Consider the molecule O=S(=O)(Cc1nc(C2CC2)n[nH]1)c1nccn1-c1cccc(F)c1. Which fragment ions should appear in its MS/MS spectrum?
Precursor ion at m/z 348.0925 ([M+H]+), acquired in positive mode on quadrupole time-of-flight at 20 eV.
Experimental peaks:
122.0718 18 C6H8N3+
163.0670 54 C9H8FN2+
209.0181 18 C9H6FN2OS+
227.0289 49 C9H8FN2O2S+
284.1309 40
348.0928 100 C15H15FN5O2S+
